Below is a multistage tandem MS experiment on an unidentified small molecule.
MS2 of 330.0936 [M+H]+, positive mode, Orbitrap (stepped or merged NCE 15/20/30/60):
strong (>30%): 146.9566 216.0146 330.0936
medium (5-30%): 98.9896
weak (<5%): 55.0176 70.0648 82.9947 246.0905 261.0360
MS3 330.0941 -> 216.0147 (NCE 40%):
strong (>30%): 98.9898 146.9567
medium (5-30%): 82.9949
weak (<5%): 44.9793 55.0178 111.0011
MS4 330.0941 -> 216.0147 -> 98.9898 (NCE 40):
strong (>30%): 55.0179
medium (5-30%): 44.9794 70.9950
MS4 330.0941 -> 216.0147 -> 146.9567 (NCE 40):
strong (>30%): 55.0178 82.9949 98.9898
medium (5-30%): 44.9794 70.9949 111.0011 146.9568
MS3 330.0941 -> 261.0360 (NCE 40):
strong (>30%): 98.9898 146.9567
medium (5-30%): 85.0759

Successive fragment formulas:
C13H20N3O3S2+ -(C5H10N2O)-> C8H10NO2S2+ -(C4H7N)-> C4H3O2S2+
C13H20N3O3S2+ -(C4H7N)-> C9H13N2O3S2+
Deduce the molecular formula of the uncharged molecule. C13H19N3O3S2. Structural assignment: O=C(C1CCCN1S(=O)(=O)c1cccs1)N1CCNCC1.
